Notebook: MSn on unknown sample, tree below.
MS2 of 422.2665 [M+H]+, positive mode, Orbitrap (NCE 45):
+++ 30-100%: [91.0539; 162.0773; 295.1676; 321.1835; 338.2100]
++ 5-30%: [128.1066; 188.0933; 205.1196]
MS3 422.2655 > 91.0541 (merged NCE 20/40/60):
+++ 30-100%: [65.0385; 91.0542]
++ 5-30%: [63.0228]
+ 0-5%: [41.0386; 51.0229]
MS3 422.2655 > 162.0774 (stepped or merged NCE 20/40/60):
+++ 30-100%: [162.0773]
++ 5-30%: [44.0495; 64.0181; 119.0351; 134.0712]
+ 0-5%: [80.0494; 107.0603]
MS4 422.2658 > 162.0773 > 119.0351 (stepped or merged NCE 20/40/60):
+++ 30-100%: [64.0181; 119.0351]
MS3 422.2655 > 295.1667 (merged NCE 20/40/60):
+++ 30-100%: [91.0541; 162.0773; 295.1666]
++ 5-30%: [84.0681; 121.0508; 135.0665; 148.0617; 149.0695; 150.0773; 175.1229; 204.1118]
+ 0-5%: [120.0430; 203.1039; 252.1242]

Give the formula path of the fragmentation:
C23H32N7O+ -(C16H25N7O)-> C7H7+
C23H32N7O+ -(C16H24N2O)-> C7H8N5+ -(C2H5N)-> C5H3N4+
C23H32N7O+ -(C7H13NO)-> C16H19N6+
Q: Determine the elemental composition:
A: C23H31N7O
Q: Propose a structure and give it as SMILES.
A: c1cccc(CN2CCN(c3ncnc4c3cnn4CCNC(=O)CC(C)C)CC2)c1
